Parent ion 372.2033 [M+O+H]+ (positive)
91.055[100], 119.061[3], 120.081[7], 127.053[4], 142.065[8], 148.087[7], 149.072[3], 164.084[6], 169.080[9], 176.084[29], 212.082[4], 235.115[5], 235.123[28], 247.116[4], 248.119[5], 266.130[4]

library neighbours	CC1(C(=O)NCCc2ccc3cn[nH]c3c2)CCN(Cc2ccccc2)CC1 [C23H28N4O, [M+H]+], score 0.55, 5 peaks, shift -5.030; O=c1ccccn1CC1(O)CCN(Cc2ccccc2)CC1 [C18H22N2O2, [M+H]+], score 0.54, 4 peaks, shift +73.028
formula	C19H25N5O2
smiles	CNC(=O)Cn1cc(NC(=O)C2CN(Cc3ccccc3)CC2C)cn1
name	(3S,4S)-1-benzyl-4-methyl-N-{1-[(methylcarbamoyl)methyl]-1H-pyrazol-4-yl}pyrrolidine-3-carboxamide
instrument	Bruker timsTOF Pro 2
collision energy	40 eV
ccs	199.7
